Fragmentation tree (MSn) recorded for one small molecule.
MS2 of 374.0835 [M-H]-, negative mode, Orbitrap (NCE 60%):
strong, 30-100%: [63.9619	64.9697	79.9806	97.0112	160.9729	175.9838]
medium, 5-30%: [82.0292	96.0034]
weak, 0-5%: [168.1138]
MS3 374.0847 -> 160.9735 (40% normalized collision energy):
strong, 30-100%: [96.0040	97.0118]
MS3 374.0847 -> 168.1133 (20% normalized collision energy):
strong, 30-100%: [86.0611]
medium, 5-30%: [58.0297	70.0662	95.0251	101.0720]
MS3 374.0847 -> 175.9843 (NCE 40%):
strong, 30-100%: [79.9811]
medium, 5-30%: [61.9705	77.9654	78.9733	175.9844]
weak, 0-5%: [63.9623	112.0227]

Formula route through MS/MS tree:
C14H20N3O5S2- -(C9H15N3O3)-> C5H5O2S2-
C14H20N3O5S2- -(C6H6O4S2)-> C8H14N3O-
C14H20N3O5S2- -(C9H14N2O3)-> C5H6NO2S2-
Question: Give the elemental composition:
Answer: C14H21N3O5S2
Question: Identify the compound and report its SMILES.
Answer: CCNC(=O)CN1CCN(S(=O)(=O)c2cc(C(=O)O)sc2C)CC1
